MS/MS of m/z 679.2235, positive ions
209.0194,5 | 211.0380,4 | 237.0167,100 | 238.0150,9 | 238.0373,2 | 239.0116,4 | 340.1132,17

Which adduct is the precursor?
[2M+H]+
Which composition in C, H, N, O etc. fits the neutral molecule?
C15H21N3O2S2
Report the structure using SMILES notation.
c1(C(=O)NC(CC)CCO)cc2sc(N3CCCC3)nc2s1
Instrument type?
Bruker timsTOF Pro 2
Energy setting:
60 eV
CCS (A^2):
261.1
